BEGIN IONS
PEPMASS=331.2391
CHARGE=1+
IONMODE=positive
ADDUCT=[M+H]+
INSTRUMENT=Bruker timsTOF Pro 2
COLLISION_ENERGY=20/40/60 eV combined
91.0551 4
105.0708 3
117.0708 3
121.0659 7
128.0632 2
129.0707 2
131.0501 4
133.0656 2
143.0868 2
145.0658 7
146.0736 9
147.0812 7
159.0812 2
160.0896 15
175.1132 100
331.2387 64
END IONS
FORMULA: C20H30N2O2
SMILES: COc1ccc2c(c1)CCCC2CNC1CCC(NC(C)=O)CC1
NAME: N-(4-{[(6-methoxy-1,2,3,4-tetrahydronaphthalen-1-yl)methyl]amino}cyclohexyl)acetamide
